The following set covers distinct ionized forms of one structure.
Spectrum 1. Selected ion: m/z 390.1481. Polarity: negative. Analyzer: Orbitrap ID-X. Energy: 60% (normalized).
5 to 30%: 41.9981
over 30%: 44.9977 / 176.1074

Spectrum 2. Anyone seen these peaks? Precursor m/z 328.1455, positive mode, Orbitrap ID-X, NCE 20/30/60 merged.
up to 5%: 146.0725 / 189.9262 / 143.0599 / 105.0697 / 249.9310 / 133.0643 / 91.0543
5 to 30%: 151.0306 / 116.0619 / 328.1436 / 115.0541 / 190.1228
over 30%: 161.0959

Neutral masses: 345.1499 from 390.1481 as [M+HCOO]-, 345.1488 from 328.1455 as [M+H-H2O]+.
Question: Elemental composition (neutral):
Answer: C20H24ClNO2
Question: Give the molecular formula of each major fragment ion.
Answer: from the [M+H-H2O]+ precursor, 190.1228 C12H16NO+, 161.0959 C11H13O+, 151.0306 C9H8Cl+, 116.0619 C9H8+, 115.0541 C9H7+
Question: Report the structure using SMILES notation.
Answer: CC(C)(C)c1ccc(C(=O)NCCC(O)c2cccc(Cl)c2)cc1
Question: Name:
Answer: 4-tert-butyl-N-[3-(3-chlorophenyl)-3-hydroxypropyl]benzamide
